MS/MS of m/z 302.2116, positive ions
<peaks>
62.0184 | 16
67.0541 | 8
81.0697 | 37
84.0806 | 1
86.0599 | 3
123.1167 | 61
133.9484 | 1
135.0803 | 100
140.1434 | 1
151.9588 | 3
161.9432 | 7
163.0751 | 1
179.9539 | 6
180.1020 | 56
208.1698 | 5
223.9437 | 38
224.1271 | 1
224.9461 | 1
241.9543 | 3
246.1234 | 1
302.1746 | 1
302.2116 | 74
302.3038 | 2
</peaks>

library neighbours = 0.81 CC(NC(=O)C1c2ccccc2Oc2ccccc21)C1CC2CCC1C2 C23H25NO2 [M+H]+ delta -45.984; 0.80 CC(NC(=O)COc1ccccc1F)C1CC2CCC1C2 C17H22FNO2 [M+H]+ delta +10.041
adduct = [M+H]+
candidate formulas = C19H27NO2 (+0.5 ppm), C12H27N7S (-1.8 ppm), C14H28ClN5 (+3.3 ppm), C14H27F4NO (+4.8 ppm); 6 CHNOPSFCl formulas within 5 ppm
formula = C19H27NO2
fragments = 180.1020 C10H14NO2+; 135.0803 C9H11O+; 123.1167 C9H15+; 81.0697 C6H9+; 67.0541 C5H7+
smiles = CCC(Oc1ccccc1)C(=O)NC(C)C1CC2CCC1C2
instrument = Orbitrap ID-X
collision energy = NCE 20
